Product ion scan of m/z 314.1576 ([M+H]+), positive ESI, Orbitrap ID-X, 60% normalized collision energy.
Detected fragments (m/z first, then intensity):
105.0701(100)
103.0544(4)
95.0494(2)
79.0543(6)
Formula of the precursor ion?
C19H24NOS+
Neutral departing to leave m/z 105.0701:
C11H15NOS
Molecular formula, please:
C19H23NOS
Structural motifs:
amide; thioether; benzene ring
Give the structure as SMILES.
Cc1cc(C)c(NC(=O)CSCc2ccccc2C)c(C)c1
